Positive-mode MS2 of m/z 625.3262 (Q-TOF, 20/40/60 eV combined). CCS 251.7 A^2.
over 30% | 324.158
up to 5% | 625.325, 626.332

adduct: [2M+Na]+
formula: C18H23NO3
